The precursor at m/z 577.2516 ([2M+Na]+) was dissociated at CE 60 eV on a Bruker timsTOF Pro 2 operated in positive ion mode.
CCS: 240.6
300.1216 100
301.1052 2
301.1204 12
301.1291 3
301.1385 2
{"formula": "C15H19NO4"}
